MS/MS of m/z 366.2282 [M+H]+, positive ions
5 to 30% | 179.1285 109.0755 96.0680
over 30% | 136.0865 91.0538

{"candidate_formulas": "C21H27N5O (-1.7 ppm), C13H29ClFN9 (-2.5 ppm), C18H36FNOS2 (-3.6 ppm); 13 CHNOPSFCl formulas within 5 ppm", "formula": "C21H27N5O", "smiles": "C=CCCC(NC(=O)N1CCN(c2nccnc2C)CC1)c1ccccc1", "instrument": "Orbitrap ID-X", "collision_energy": "60% (normalized)"}
